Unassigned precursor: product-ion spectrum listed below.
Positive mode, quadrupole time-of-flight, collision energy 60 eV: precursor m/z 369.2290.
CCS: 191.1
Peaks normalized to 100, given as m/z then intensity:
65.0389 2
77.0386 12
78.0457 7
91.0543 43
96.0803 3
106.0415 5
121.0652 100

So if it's [M+H]+, the molecule itself is 369.2290 - 1.0073 = 368.2217 Da.
Mass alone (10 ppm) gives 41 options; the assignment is C21H28N4O2, error +1.4 ppm, RDBE 10.
Fragments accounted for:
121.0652 C8H9O+, loss of C13H20N4O
106.0415 C5H4N3+, loss of C16H25NO2
96.0803 C6H10N+, loss of C15H19N3O2
91.0543 C7H7+, loss of C14H22N4O2; benzyl/tropylium
78.0457 C6H6+, loss of C15H23N4O2
77.0386 C6H5+, loss of C15H24N4O2; phenyl
Give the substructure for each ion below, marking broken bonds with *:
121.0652 *Cc1cccc(OC)c1
106.0415 *N(*)Cc1cncnc1
96.0803 *C1CCCN(*)CC1
91.0543 *Cc1cccc(*)c1
Assigned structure COc1cccc(CN2CCCC(N(Cc3cncnc3)C(C)=O)CC2)c1; molecular formula C21H28N4O2.
